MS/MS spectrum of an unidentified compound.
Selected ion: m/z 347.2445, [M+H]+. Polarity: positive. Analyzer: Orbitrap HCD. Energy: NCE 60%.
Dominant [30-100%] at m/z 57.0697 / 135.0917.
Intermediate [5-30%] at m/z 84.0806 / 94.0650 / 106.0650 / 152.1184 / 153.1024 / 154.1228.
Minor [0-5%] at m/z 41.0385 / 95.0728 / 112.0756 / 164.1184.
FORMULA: C19H30N4O2
SMILES: CN(C)c1cccc(CNC(=O)C2CCCN(C(=O)C(C)(C)C)C2)n1
